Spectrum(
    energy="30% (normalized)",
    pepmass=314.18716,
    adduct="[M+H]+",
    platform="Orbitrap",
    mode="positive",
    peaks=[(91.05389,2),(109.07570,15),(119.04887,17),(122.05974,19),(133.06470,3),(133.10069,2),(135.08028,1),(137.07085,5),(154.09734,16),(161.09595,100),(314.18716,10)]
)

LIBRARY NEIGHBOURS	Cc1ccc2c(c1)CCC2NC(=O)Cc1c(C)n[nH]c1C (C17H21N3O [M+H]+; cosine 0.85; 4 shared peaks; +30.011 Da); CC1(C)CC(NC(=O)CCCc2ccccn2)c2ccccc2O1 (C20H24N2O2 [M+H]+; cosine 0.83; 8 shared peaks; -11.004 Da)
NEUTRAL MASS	313.1790
FORMULA	C18H23N3O2
FRAGMENTS	161.09595 C11H13O+, 154.09734 C7H12N3O+, 137.07085 C7H9N2O+, 122.05974 C7H8NO+, 119.04887 C8H7O+, 109.07570 C6H9N2+
NAME	2-(3,5-dimethyl-1H-pyrazol-4-yl)-N-(2,2-dimethyl-3,4-dihydro-2H-1-benzopyran-4-yl)acetamide
SMILES	C1C(NC(=O)Cc2c(C)n[nH]c2C)c2ccccc2OC1(C)C
